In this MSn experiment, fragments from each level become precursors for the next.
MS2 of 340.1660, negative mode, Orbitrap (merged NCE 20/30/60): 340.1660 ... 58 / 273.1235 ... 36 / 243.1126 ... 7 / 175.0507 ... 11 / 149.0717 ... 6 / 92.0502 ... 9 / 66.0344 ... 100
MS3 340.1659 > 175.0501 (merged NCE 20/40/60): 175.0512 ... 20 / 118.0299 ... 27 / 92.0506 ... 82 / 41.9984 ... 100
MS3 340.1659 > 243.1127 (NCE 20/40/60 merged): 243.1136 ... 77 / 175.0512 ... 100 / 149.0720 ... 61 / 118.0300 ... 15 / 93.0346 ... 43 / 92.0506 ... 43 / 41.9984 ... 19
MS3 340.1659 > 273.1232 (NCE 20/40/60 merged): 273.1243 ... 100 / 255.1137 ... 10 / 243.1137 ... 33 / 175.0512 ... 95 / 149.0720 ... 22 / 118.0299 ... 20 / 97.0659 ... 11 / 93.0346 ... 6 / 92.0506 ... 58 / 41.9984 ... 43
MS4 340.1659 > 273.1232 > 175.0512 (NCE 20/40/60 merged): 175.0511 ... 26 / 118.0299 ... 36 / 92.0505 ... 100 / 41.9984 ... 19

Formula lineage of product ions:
C19H22N3O3- -(C10H15NO)-> C9H7N2O2-
C19H22N3O3- -(C5H7NO)-> C14H15N2O2-
C19H22N3O3- -(C4H5N)-> C15H17N2O3- -(C6H10O)-> C9H7N2O2-
{"adduct": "[M-H]-", "formula": "C19H23N3O3", "smiles": "CNC(=O)c1cccc(NC(=O)CC2(n3cccc3)CCOCC2)c1"}
